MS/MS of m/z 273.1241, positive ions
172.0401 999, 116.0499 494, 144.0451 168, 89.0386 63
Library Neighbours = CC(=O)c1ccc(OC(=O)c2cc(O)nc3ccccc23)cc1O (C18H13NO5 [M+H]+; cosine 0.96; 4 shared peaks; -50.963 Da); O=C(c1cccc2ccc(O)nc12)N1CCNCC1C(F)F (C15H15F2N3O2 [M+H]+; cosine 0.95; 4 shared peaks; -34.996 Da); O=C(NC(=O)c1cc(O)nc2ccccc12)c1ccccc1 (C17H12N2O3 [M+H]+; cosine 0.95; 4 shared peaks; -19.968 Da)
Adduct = [M+H]+
Formula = C15H16N2O3
Fragments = 172.0401 C10H6NO2+, 144.0451 C9H6NO+, 116.0499 C8H6N+
Smiles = COCC1CCN1C(=O)c1cccc2ccc(O)nc12
Name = 8-[2-(methoxymethyl)azetidine-1-carbonyl]quinolin-2-ol
Instrument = Bruker timsTOF Pro 2
Collision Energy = 40 eV
Ccs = 159.1
